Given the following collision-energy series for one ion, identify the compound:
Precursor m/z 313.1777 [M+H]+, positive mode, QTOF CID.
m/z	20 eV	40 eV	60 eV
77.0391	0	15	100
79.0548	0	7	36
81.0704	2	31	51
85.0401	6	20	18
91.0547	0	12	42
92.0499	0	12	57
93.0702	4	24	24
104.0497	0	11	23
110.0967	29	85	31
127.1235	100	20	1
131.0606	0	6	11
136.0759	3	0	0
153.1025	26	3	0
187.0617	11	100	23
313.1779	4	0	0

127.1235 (C7H15N2+) rules the low-energy spectrum, and 77.0391 (C6H5+) rules the high-energy one.
1. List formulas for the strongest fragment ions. 187.0617 C9H7N4O+; 153.1025 C8H13N2O+; 131.0606 C8H7N2+; 127.1235 C7H15N2+; 110.0967 C7H12N+; 104.0497 C7H6N+; 93.0702 C7H9+; 92.0499 C6H6N+
2. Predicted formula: C16H20N6O
3. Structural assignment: NC1CN(C(=O)Nc2cnn(-c3ccccc3)n2)CC12CCC2
